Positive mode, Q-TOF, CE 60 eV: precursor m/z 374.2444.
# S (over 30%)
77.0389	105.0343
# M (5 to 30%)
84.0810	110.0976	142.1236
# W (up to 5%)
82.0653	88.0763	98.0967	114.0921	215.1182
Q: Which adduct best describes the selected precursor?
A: [M+H]+
Q: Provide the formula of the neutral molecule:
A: C21H31N3O3
Q: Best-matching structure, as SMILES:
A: C1CCN(C(=O)c2ccccc2)CC1C(=O)NC1CCN(CCOC)CC1
Q: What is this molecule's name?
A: 1-benzoyl-N-[1-(2-methoxyethyl)piperidin-4-yl]piperidine-3-carboxamide
